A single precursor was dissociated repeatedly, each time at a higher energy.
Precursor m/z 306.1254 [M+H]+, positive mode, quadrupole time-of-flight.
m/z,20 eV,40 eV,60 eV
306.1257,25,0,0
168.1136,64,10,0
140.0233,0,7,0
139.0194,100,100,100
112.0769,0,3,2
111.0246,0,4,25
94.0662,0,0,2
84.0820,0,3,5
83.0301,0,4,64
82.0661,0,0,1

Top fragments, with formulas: 168.1136 C8H14N3O+, 139.0194 C7H4FO2+, 111.0246 C6H4FO+, 83.0301 C5H4F+. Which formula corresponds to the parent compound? C15H16FN3O3. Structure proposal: Cc1noc(C2CCN(C(=O)c3ccc(O)cc3F)CC2)n1. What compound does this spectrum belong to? 3-fluoro-4-[4-(3-methyl-1,2,4-oxadiazol-5-yl)piperidine-1-carbonyl]phenol.
